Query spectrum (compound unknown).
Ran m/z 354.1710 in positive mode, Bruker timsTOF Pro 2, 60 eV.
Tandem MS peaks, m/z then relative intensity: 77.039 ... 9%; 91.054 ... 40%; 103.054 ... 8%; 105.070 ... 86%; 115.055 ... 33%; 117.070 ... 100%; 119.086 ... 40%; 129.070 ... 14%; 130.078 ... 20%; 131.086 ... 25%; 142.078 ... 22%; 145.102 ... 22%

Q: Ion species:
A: [M+H]+
Q: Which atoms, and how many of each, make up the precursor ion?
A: C21H24NO4+
Q: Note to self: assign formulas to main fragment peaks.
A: 119.086 C9H11+, 117.070 C9H9+, 105.070 C8H9+
Q: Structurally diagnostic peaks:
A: 91.054 = benzyl/tropylium, 77.039 = phenyl
Q: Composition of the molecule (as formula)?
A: C21H23NO4
Q: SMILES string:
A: Cc1ccc(C2(C(=O)Nc3cccc(CC(=O)O)c3)CCOCC2)cc1
